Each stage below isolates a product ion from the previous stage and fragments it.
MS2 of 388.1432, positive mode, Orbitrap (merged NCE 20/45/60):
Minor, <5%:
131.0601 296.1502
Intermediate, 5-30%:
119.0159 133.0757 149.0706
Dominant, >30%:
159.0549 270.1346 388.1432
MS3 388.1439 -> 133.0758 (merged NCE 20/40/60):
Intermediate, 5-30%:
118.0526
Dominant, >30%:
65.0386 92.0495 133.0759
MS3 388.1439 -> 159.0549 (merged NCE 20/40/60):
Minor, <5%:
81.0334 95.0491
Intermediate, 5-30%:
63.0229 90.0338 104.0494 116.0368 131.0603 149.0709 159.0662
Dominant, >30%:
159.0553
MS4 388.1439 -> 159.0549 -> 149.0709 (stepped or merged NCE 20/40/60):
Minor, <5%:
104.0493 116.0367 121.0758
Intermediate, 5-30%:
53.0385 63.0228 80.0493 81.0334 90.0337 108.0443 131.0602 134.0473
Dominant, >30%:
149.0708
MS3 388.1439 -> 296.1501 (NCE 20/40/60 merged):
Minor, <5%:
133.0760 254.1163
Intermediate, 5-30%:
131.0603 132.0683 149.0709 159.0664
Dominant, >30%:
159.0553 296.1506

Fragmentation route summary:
C18H22N5O3S+ -(C10H13N3O3S)-> C8H9N2+
C18H22N5O3S+ -(C2H4O2S)-> C16H18N5O+
How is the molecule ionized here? [M+H]+. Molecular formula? C18H21N5O3S. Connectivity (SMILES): C1CS(=O)(=O)CC1n1nc(C)c(NC(=O)c2ccc3c(c2)ncn3C)c1C.
